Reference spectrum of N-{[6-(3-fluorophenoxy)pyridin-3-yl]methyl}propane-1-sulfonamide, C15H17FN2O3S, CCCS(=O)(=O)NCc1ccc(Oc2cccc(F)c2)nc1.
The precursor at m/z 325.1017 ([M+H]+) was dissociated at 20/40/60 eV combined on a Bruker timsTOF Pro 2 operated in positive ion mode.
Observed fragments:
dominant | 325.102 [C15H18FN2O3S+]
intermediate | 78.034 [C5H4N+]	112.032 [C6H5FO+]	123.056 [C6H7N2O+]	161.064	189.059	202.066 [C12H9FNO+]	217.078 [C12H10FN2O+]	219.093 [C12H12FN2O+]
minor | 96.043 [C5H6NO+]	105.045 [C6H5N2+]	108.043 [C6H6NO+]	122.041	135.048	160.056 [C10H7FN+]	188.051 [C11H7FNO+]
